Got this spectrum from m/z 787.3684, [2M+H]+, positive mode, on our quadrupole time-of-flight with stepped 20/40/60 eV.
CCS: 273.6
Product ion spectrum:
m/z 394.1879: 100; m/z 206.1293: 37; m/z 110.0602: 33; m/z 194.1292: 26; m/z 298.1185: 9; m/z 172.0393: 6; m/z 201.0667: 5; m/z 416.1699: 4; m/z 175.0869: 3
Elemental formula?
C21H23N5O3
Structure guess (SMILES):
Cc1c(C2C(CNC(=O)c3cccc4ccc(O)nc34)CC(=O)N2C)cnn1C
